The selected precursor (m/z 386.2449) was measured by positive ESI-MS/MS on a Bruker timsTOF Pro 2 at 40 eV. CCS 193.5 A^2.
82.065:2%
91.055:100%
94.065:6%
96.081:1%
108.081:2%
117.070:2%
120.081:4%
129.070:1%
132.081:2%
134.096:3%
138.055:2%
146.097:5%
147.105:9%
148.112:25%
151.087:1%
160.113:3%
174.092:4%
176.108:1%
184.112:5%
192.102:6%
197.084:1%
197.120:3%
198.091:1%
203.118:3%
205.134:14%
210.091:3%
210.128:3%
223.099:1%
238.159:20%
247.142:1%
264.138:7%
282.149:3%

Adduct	[M+H]+
Formula	C22H31N3O3
Rdbe	9
Name	5-{1-[(2R)-3-(benzyloxy)-2-hydroxypropyl]piperidin-2-yl}-N,1-dimethyl-1H-pyrrole-2-carboxamide
Smiles	CNC(=O)c1ccc(C2CCCCN2CC(O)COCc2ccccc2)n1C
